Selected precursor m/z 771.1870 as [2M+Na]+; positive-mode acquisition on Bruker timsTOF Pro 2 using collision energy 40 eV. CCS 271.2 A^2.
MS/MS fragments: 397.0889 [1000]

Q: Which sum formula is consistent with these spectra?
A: C18H13F3N4O2
